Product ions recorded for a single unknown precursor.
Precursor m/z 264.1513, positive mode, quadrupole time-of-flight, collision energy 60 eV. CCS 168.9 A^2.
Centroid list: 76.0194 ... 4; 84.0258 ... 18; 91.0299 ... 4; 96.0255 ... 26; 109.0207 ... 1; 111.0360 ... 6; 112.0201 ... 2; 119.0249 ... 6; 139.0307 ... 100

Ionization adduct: [M+H]+. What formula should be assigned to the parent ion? C14H19FN3O+. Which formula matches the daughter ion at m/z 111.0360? C5H4FN2+. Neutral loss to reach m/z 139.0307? C8H15N. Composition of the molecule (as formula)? C14H18FN3O. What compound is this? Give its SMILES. O=C(Nc1cncc(F)c1)N1CC2(CCCCC2)C1.
